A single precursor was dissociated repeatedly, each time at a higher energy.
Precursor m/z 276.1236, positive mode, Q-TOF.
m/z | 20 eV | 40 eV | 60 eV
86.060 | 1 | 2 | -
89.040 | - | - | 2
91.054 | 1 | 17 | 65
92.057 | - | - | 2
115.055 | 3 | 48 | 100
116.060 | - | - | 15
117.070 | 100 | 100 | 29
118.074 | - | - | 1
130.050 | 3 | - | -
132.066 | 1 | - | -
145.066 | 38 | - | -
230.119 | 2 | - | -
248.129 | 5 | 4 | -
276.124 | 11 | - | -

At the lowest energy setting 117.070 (C9H9+) is the base peak; at the highest, 115.055 (C9H7+) is.
What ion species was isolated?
[M+H]+
Peak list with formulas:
145.066 C10H9O+; 117.070 C9H9+; 115.055 C9H7+; 91.054 C7H7+
Which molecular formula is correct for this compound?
C15H17NO4
Please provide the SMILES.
N1(C(=O)C2(c3ccccc3)CC2)CCOC(C(=O)O)C1
Known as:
4-(1-phenylcyclopropanecarbonyl)morpholine-2-carboxylic acid
